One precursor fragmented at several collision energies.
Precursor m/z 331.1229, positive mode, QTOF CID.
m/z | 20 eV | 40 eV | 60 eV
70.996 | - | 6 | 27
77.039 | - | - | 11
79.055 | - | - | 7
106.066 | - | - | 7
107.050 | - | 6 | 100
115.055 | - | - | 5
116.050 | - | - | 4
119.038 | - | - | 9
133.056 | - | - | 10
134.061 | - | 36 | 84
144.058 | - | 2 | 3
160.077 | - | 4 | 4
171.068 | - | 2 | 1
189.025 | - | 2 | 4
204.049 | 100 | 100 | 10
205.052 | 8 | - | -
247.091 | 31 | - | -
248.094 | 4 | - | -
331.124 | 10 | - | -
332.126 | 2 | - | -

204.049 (C11H10NOS+) dominates at low energy and 107.050 (C7H7O+) at high energy.
{"adduct": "[M+H]+", "fragments": "247.091 C13H15N2OS+, 204.049 C11H10NOS+, 107.050 C7H7O+, 77.039 C6H5+", "formula": "C16H18N4O2S", "smiles": "COc1ccccc1-c1nc(CN(C)Cc2noc(C)n2)cs1"}
